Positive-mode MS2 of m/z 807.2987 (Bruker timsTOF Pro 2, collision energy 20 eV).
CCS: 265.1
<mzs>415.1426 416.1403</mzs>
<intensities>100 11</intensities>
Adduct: [2M+Na]+
Formula: C23H21FN2O3
